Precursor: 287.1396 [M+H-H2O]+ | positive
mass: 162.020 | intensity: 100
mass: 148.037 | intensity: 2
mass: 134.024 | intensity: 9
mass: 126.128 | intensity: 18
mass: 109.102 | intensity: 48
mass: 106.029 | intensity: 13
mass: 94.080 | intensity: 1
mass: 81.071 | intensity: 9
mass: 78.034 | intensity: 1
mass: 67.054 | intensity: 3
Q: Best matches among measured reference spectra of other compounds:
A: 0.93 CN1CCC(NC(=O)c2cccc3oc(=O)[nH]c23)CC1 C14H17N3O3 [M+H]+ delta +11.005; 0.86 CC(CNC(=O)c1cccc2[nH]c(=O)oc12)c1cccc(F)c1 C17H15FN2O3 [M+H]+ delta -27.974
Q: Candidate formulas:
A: C16H20N2O4 (+1.9 ppm), C14H22F2N2OS (+2.6 ppm), C11H21ClN6O2 (+4.7 ppm), C11H20F4N2O3 (+6.2 ppm), C14H17FN6O (-6.2 ppm); 29 CHNOPSFCl formulas within 10 ppm
Q: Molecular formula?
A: C16H20N2O4
Q: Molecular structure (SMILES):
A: CC1CCC(O)(CNC(=O)c2cccc3oc(=O)[nH]c23)CC1
Q: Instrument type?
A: Bruker timsTOF Pro 2
Q: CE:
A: 40 eV
Q: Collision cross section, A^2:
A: 169.9
